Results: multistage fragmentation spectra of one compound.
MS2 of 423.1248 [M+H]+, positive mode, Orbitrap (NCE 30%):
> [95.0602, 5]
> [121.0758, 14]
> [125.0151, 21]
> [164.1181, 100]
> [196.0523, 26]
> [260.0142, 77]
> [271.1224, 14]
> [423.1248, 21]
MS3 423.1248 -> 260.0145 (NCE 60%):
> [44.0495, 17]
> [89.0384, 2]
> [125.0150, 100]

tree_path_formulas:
C19H24ClN4O3S+ -(C9H13N3)-> C10H11ClNO3S+
1. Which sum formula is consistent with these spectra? C19H23ClN4O3S
2. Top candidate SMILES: Clc1ccccc1CC(=O)NCCS(=O)(=O)N1CCN(c2ccccn2)CC1
